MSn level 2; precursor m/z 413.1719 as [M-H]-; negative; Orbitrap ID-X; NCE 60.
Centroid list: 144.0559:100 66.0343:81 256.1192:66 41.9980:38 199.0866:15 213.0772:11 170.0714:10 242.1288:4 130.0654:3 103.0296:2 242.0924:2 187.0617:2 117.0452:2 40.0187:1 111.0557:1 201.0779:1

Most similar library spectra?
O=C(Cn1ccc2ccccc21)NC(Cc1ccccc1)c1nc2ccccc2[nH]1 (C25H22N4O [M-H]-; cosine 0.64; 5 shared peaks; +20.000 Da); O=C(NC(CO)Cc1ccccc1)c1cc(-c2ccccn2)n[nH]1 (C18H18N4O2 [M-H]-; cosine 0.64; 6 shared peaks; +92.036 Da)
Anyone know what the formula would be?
C23H22N6O2
What's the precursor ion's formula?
C23H21N6O2-
Name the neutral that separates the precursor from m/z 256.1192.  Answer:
C10H7NO
Diagnostic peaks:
41.9980 = cyanate
Rings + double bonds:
16
Proposed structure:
O=C(Cc1c[nH]c2ccccc12)N1CCN(C(=O)c2cc(-c3ccncc3)n[nH]2)CC1
Title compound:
2-(1H-INDOL-3-YL)-1-{4-[5-(PYRIDIN-4-YL)-1H-PYRAZOLE-3-CARBONYL]PIPERAZIN-1-YL}ETHAN-1-ONE
